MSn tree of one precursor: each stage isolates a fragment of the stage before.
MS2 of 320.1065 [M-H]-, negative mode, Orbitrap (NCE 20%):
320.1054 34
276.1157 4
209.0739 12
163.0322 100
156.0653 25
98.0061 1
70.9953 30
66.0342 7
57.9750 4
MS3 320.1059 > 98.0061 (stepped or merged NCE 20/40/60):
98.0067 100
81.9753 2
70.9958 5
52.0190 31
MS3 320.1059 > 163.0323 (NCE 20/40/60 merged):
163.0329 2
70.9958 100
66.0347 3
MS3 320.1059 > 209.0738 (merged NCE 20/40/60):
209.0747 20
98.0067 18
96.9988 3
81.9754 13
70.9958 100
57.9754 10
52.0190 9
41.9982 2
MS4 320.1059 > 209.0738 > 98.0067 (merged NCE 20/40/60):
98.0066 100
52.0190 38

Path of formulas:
C15H18N3O3S- -(C11H14N2O3)-> C4H4NS-
C15H18N3O3S- -(C7H11NO3)-> C8H7N2S-
C15H18N3O3S- -(C5H5NO2)-> C10H13N2OS- -(C6H9NO)-> C4H4NS-
1. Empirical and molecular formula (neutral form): C15H19N3O3S
2. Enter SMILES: Cc1nc(-n2cccc2)sc1C(=O)NC(CC(C)C)C(=O)O
3. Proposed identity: EiM08-09945
